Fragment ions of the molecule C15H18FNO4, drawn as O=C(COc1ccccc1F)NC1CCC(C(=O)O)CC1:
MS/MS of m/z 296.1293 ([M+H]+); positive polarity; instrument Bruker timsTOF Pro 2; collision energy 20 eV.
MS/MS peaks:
[81.0704,21] <C6H9+>
[109.0656,13]
[125.0408,49] <C7H6FO+>
[127.0764,12] <C7H11O2+>
[142.0670,8] <C7H9FNO+>
[170.0623,100] <C8H9FNO2+>
[184.0975,3]
[250.1248,38] <C14H17FNO2+>
[278.1198,4] <C15H17FNO3+>
[296.1298,83] <C15H19FNO4+>
